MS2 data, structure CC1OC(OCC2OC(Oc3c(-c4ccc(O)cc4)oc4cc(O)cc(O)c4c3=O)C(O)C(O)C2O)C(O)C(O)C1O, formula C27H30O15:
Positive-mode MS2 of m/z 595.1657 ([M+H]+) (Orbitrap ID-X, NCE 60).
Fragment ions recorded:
57.033 3
61.028 3
71.049 13
85.028 14
287.055 100
